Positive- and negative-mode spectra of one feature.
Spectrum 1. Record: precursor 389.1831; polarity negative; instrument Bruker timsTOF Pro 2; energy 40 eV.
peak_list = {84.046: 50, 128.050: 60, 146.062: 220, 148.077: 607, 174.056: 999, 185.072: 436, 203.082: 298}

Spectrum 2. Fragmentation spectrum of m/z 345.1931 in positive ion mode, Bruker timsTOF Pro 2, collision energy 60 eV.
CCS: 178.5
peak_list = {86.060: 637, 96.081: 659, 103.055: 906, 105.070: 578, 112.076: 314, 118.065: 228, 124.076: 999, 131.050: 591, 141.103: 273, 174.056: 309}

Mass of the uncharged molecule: 344.1849 from 389.1831 as [M+HCOO]-; 344.1858 from 345.1931 as [M+H]+.
Q: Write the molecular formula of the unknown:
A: C18H24N4O3
Q: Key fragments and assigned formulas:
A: from the [M+HCOO]- precursor, 203.082 C11H11N2O2-; 185.072 C11H9N2O-; 174.056 C10H8NO2-; 148.077 C9H10NO-; 146.062 C9H8NO-
Q: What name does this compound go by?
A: N-{2-[3-(methylcarbamoyl)phenyl]ethyl}-3-(2-oxopyrrolidin-1-yl)azetidine-1-carboxamide
Q: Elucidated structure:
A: CNC(=O)c1cccc(CCNC(=O)N2CC(N3CCCC3=O)C2)c1
